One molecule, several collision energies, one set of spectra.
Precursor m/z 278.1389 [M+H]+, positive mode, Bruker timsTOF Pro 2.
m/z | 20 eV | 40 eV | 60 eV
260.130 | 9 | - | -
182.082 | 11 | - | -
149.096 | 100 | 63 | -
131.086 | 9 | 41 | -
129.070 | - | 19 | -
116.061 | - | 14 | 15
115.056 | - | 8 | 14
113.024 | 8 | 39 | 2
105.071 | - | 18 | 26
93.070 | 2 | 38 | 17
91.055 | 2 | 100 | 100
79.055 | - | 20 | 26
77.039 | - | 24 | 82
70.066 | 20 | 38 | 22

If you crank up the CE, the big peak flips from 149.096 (C10H13O+) to 91.055 (C7H7+).
Assign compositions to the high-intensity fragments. 182.082 C9H12NO3+; 149.096 C10H13O+; 131.086 C10H11+; 129.070 C10H9+; 116.061 C9H8+; 115.056 C9H7+; 113.024 C5H5O3+; 105.071 C8H9+. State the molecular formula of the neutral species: C15H19NO4. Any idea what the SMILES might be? CCc1ccc(C2CCCN2C(=O)C2CC2C(=O)O)o1. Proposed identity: 2-[2-(5-ethylfuran-2-yl)pyrrolidine-1-carbonyl]cyclopropane-1-carboxylic acid.
